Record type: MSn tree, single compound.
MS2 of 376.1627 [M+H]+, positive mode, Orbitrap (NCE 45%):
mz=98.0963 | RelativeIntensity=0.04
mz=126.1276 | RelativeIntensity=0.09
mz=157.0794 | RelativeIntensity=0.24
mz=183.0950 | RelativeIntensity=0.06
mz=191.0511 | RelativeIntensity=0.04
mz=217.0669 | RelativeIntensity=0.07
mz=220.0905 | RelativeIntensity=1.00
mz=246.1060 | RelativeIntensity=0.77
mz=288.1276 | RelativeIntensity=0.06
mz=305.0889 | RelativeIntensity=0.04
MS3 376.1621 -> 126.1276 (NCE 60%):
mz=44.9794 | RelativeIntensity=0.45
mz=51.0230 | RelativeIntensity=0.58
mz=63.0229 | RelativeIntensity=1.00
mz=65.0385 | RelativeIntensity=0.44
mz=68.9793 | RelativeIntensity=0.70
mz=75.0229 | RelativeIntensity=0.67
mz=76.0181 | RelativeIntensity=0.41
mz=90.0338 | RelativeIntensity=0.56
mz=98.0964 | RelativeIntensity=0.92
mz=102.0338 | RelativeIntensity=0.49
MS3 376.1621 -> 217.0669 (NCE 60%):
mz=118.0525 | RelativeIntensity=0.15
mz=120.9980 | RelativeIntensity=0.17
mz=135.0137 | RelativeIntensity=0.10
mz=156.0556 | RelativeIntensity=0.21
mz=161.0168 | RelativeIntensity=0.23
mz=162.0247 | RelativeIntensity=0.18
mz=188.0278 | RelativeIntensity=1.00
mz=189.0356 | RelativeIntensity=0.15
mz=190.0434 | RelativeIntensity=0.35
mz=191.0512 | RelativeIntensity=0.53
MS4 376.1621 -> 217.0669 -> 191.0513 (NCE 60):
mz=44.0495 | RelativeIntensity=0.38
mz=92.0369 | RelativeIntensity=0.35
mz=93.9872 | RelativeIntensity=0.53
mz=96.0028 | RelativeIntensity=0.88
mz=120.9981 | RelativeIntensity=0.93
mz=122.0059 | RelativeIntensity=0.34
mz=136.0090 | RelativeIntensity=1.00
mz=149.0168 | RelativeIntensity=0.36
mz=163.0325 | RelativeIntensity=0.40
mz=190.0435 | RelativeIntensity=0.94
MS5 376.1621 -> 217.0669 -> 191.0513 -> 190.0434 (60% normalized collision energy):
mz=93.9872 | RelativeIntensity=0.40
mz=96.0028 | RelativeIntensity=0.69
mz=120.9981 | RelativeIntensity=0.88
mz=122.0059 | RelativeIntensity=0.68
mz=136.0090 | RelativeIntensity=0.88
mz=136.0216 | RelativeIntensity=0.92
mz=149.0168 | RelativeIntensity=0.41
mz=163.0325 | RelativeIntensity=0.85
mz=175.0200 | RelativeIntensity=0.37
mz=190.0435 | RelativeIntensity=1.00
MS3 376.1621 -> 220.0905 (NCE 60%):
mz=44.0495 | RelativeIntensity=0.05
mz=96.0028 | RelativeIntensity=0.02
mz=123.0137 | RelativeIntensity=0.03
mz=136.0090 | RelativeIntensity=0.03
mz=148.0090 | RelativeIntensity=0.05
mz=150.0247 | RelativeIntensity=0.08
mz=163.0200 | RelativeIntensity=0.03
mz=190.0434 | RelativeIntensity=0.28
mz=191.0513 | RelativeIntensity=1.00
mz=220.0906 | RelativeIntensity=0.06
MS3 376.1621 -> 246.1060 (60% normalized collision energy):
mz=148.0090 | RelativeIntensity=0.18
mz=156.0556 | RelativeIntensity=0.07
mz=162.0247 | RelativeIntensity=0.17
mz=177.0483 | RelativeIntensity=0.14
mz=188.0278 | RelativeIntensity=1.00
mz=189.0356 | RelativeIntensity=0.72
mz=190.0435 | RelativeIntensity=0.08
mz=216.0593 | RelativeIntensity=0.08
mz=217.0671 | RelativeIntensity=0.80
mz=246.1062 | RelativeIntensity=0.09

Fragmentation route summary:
C18H26N5S2+ -(C7H15N2S)-> C11H11N3S+ -(C2H2)-> C9H9N3S+ -(H)-> C9H8N3S+
C18H26N5S2+ -(C7H12N2S)-> C11H14N3S+
C18H26N5S2+ -(C5H10N2S)-> C13H16N3S+
1. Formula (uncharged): C18H25N5S2
2. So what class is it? Organoheterocyclic compounds > Diazinanes > Piperazines
3. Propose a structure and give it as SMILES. CCCc1cc2c(N3CCN(C4=NCC(C)(C)S4)CC3)ncnc2s1
4. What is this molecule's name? MI 2
